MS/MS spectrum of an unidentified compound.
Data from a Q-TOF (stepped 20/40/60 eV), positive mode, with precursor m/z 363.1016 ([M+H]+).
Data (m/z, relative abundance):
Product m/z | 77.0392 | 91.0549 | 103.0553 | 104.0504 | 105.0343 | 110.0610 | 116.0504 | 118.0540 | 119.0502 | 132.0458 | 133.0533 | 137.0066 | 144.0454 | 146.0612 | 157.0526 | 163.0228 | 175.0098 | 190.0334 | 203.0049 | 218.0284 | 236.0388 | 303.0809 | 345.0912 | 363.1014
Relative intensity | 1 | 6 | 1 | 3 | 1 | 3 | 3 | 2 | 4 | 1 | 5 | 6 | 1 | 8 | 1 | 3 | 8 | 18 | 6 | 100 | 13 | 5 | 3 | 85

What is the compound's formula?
C17H18N2O5S
Connectivity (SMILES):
COc1ccccc1-c1nc(C(=O)N2CCOC(CC(=O)O)C2)cs1
So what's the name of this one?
2-{4-[2-(2-methoxyphenyl)-1,3-thiazole-4-carbonyl]morpholin-2-yl}acetic acid
